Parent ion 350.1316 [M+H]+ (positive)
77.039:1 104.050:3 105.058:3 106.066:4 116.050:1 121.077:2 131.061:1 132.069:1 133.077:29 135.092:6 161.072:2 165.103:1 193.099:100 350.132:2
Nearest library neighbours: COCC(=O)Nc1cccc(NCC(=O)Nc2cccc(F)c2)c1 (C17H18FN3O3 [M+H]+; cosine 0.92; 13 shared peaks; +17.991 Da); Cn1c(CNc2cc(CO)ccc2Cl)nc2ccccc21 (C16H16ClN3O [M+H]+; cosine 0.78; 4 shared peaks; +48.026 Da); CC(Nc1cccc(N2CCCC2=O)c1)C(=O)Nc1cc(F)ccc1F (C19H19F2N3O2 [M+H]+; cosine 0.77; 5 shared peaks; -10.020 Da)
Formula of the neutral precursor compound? C17H17F2N3O3
Structure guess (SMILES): COCC(=O)Nc1cccc(NCC(=O)Nc2ccc(F)c(F)c2)c1
MS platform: Bruker timsTOF Pro 2
Energy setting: 20/40/60 eV combined
Collision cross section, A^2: 186.7
